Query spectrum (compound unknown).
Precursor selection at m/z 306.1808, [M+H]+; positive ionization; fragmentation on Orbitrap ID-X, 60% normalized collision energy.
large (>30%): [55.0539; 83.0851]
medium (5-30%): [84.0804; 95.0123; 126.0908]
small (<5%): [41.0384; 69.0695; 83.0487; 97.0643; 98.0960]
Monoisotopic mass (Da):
305.1739
Deduce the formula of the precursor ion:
C16H24N3O3+
For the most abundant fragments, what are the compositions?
126.0908 C7H12NO+, 95.0123 C5H3O2+, 84.0804 C5H10N+, 83.0851 C6H11+, 55.0539 C4H7+
Substructure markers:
84.0804 = tetrahydropyridinium (piperidine type)
Q: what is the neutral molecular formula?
C16H23N3O3
Putative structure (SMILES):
o1cccc1C(=O)N1CCN(C(=O)N2CCC(C)CC2)CC1
